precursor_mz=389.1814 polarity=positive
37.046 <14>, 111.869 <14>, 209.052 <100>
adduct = [M+NH4]+
neutral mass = 371.1457
candidate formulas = C12H18F5N7O (-4.6 ppm), C17H20F3N3O3 (+5.1 ppm), C17H26NO6P (-5.9 ppm), C13H19F2N9S (+6.3 ppm), C17H18FN7O2 (-8.2 ppm); 84 CHNOPSFCl formulas within 10 ppm
formula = C17H20F3N3O3
name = 4-{1-[3-(trifluoromethyl)pyridine-4-carbonyl]piperidine-4-carbonyl}morpholine
smiles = O=C(c1ccncc1C(F)(F)F)N1CCC(C(=O)N2CCOCC2)CC1
instrument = Bruker timsTOF Pro 2
collision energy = 40 eV
ccs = 205.2
